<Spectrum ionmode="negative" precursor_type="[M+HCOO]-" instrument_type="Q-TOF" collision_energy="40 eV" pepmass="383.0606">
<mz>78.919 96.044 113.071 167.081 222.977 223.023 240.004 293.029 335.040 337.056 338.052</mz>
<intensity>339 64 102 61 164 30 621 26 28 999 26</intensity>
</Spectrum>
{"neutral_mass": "338.0630", "neutral_losses": "CH2O2 (formic acid from the adduct) to 337.056", "formula": "C15H19BrN2O2", "rdbe": "7", "groups": "amide, lactam, benzene ring, aryl bromide", "smiles": "Cc1cc(CCC(=O)NC2CCC(=O)NC2)ccc1Br"}
